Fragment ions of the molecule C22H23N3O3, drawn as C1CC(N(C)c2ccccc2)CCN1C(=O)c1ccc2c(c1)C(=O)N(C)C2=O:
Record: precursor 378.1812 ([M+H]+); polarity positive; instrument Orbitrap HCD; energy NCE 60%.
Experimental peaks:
188.0351[100]
103.0181[36]
160.0400[20]
178.0507[13]
108.0810[6]
93.0575[6]
120.0812[3]
121.0289[2]
